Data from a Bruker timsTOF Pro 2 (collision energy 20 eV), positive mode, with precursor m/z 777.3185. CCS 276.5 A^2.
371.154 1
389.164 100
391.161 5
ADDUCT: [2M+H]+
NEUTRAL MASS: 388.1554
FORMULA: C21H25ClN2O3
